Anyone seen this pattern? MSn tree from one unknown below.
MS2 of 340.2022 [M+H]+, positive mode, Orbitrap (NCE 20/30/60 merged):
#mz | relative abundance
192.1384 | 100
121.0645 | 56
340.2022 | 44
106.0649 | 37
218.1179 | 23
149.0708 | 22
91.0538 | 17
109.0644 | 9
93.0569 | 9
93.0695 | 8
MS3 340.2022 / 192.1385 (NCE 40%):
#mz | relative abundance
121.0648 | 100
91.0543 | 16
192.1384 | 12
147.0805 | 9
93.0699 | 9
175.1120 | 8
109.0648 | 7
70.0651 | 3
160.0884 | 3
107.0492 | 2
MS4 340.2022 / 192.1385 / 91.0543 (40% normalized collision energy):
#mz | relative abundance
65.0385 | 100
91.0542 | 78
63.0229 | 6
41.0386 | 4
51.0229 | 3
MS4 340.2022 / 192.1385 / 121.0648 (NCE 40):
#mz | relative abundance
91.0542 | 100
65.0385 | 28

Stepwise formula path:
C20H26N3O2+, minus C8H8N2O gives C12H18NO+, minus C5H11NO gives C7H7+
C20H26N3O2+, minus C8H8N2O gives C12H18NO+, minus C4H9N gives C8H9O+
Write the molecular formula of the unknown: C20H25N3O2
Candidate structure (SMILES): COc1ccccc1CC1CCCN1C(=O)NCCc1cccnc1
